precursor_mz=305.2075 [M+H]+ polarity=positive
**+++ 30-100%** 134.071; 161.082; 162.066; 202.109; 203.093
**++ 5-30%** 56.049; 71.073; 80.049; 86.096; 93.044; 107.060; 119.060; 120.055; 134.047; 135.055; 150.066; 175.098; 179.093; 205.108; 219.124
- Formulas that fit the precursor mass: C20H26F2 (-0.1 ppm), C10H24F4N6 (+1.2 ppm), C14H28N2O5 (+1.3 ppm), C15H24N6O (-3.1 ppm), C17H27F3O (-3.9 ppm); 7 CHNOPSFCl formulas within 5 ppm
- Top-ranked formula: C15H24N6O
- Key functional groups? amide, tertiary amine, imidazole, pyrazole
- Annotated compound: N-[(2S)-1-(dimethylamino)propan-2-yl]-1,3-dimethyl-5-(2-methyl-1H-imidazol-1-yl)-1H-pyrazole-4-carboxamide
- Structural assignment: Cc1nn(C)c(-n2ccnc2C)c1C(=O)NC(C)CN(C)C
- MS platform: Orbitrap ID-X
- Energy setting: NCE 60
